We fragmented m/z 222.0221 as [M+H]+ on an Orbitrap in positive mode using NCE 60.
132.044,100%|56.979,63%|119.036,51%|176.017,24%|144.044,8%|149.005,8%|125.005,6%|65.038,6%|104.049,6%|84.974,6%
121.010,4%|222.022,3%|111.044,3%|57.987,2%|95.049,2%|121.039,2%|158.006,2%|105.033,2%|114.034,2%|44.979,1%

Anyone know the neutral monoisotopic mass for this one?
221.0147
Based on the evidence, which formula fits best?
C10H7NO3S
Output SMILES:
O=C(O)c1csc(-c2ccc(O)cc2)n1
